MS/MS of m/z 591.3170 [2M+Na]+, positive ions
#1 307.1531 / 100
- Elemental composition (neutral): C16H20N4O
- Formula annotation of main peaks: 307.1531 C16H20N4NaO+
- MS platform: Bruker timsTOF Pro 2
- Energy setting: 20 eV
- CCS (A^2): 250.1
